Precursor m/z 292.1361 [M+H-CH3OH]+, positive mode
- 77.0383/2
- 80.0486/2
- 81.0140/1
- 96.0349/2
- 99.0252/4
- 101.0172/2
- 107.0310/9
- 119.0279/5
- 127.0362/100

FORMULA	C15H19F2N5O
FRAGMENTS	127.0362 C7H5F2+, 107.0310 C7H4F+
SMILES	COC1CCN(c2nnnn2Cc2cc(F)ccc2F)CC1C
NAME	1-{1-[(2,5-difluorophenyl)methyl]-1H-1,2,3,4-tetrazol-5-yl}-4-methoxy-3-methylpiperidine
INSTRUMENT	Bruker timsTOF Pro 2
COLLISION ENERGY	60 eV
CCS	159.4
